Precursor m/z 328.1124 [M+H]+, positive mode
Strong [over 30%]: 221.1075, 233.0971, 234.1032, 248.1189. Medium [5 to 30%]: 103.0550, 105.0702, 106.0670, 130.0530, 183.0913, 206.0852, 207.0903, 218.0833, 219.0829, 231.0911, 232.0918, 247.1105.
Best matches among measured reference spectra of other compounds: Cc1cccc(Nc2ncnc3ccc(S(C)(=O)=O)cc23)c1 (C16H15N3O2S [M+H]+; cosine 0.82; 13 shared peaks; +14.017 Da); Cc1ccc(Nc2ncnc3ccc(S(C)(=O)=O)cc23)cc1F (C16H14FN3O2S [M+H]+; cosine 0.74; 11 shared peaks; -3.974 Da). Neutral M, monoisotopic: 327.1041. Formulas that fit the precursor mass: C10H17N9S2 (+0.9 ppm), C17H14F5N (+1.5 ppm), C17H17N3O2S (+3.0 ppm), C14H16ClF2N5 (-3.4 ppm), C9H16ClF2N7O2 (+8.9 ppm); 58 CHNOPSFCl formulas within 10 ppm. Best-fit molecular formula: C17H17N3O2S. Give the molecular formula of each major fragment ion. 248.1189 C16H14N3+; 234.1032 C15H12N3+; 231.0911 C16H11N2+. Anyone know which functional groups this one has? sulfone; aniline nitrogen; benzene ring; pyrimidine. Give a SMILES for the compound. Cc1cc(C)cc(Nc2ncnc3ccc(S(C)(=O)=O)cc23)c1. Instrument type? Bruker timsTOF Pro 2. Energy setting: 60 eV. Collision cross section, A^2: 173.5.
